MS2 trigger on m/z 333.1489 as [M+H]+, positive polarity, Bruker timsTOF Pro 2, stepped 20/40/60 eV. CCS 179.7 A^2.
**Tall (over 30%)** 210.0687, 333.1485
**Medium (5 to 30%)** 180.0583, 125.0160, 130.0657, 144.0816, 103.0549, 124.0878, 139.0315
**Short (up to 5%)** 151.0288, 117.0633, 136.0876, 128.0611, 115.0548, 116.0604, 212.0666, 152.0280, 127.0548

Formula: C17H21ClN4O
Smiles: Cn1c(CN2CCOC(c3ccccc3Cl)C2)nnc1C1CC1
Name: 2-(2-chlorophenyl)-4-[(5-cyclopropyl-4-methyl-4H-1,2,4-triazol-3-yl)methyl]morpholine
